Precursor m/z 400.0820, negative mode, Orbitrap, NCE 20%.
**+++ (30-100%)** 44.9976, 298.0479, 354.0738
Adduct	[M+HCOO]-
Candidate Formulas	C17H14ClN5O2 (+0.5 ppm), C13H23FNO3PS2 (-0.9 ppm), C8H15F5N5O3P (+1.5 ppm), C23H14FNS (+2.0 ppm), C11H15F6NO5 (-4.6 ppm); 57 CHNOPSFCl formulas within 5 ppm
Formula	C17H14ClN5O2
Smiles	O=c1c2cnc3nc(-c4ccc(Cl)cc4)nn3c2ccn1CCCO
